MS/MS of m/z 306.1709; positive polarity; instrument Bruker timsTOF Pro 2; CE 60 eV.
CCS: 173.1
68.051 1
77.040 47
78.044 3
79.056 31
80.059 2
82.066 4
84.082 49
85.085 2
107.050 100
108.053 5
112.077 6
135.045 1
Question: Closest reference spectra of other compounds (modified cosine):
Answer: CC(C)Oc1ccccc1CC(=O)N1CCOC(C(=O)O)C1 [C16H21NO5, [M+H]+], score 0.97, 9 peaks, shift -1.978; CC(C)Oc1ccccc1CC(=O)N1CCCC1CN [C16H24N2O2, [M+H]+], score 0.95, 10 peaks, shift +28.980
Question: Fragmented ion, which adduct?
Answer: [M+H]+
Question: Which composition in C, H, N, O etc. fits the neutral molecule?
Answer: C17H23NO4
Question: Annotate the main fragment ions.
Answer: 112.077 C6H10NO+; 107.050 C7H7O+; 84.082 C5H10N+; 82.066 C5H8N+; 79.056 C6H7+; 77.040 C6H5+
Question: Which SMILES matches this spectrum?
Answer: CC(C)Oc1ccccc1CC(=O)N1CCC(C)(C(=O)O)C1
